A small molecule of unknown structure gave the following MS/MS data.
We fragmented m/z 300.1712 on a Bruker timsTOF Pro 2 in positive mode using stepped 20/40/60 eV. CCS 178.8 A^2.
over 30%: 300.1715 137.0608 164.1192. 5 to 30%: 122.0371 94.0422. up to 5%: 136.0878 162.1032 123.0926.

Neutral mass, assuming [M+H]+: 300.1712 - 1.0073 = 299.1639 Da.
23 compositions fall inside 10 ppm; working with C17H21N3O2 (+1.8 ppm; RDBE 9).
Candidate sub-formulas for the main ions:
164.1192 C9H14N3+, loss of C8H8O2
137.0608 C8H9O2+, loss of C9H13N3
136.0878 C7H10N3+, loss of C10H12O2
Structure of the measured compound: 2-methoxy-5-{[(2-methyl-5,6,7,8-tetrahydroquinazolin-4-yl)amino]methyl}phenol, C17H21N3O2, c1(CNc2nc(C)nc3c2CCCC3)ccc(OC)c(O)c1.
